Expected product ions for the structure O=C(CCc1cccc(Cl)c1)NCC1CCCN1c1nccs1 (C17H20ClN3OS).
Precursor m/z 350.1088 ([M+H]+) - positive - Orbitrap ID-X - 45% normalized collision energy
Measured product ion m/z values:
67.0541	30	C5H7+
84.0806	35	C5H10N+
113.0167	463	C4H5N2S+
139.0315	160	C8H8Cl+
167.0277	23	C7H7N2OS+
167.0638	999	C8H11N2S+
184.0904	216	C8H14N3S+
350.1090	89	C17H21ClN3OS+
